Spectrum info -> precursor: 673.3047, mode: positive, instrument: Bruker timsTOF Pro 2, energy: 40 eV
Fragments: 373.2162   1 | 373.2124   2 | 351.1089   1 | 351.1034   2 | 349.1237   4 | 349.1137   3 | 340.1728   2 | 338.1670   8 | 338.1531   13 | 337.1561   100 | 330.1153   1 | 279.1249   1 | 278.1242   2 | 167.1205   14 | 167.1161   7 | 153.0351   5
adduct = [2M+H]+
formula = C17H21FN2O4
fragments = 337.1561 C17H22FN2O4+; 167.1161 C9H15N2O+; 153.0351 C8H6FO2+
smiles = CNC(=O)C12CCOCC1CN(C(=O)c1ccc(CO)c(F)c1)C2
